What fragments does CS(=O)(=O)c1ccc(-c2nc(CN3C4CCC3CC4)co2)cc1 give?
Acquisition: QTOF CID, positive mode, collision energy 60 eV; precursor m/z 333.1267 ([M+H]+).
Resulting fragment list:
abundant (> 30 %)	129.058; 130.065
less abundant (5–30 %)	78.985; 102.047; 103.055; 128.050
low abundance (≤ 5 %)	77.039; 78.046; 79.054; 81.070; 91.055; 103.042; 110.097; 115.055; 144.081; 181.032
Ion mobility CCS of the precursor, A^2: 187.9
